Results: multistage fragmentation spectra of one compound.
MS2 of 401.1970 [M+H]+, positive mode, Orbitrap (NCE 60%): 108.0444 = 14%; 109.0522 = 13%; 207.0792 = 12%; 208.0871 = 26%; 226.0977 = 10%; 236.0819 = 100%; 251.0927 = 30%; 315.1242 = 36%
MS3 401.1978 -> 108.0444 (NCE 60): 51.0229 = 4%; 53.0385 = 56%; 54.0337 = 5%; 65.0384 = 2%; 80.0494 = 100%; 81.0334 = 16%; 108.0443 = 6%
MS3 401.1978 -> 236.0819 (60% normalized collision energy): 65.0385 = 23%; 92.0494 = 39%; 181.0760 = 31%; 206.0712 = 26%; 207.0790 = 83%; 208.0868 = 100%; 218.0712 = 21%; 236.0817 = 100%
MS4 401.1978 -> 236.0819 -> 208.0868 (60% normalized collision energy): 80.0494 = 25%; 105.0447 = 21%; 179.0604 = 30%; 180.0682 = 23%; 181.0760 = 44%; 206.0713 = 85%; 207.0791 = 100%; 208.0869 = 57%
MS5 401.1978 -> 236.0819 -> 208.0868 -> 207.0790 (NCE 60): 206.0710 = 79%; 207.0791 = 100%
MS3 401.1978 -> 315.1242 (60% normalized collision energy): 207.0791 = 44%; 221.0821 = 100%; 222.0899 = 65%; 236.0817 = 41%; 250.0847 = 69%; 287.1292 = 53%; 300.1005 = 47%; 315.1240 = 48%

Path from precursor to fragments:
C24H25N4O2+ -(C18H19N3O)-> C6H6NO+
C24H25N4O2+ -(C10H15NO)-> C14H10N3O+ -(CO)-> C13H10N3+ -(H)-> C13H9N3+
C24H25N4O2+ -(C5H10O)-> C19H15N4O+
So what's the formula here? C24H24N4O2
Top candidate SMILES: n1c(Nc2ccc(OCC)cc2)c(Nc2ccc(OCC)cc2)nc2ccccc12
